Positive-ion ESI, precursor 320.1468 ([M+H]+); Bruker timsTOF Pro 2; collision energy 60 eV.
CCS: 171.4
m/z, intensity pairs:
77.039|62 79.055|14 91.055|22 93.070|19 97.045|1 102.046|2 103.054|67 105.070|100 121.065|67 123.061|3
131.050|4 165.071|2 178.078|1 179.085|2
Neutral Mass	319.1384
Precursor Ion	C18H20F2NO2+
Fragments	121.065 C8H9O+; 105.070 C8H9+; 103.054 C8H7+; 93.070 C7H9+; 91.055 C7H7+; 79.055 C6H7+; 77.039 C6H5+
Diagnostic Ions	91.055 = benzyl/tropylium, 77.039 = phenyl
Formula	C18H19F2NO2
Rdbe	9
Groups	amide; benzene ring
Smiles	c1cccc(C)c1CC(=O)NC(C)c1cccc(OC(F)F)c1
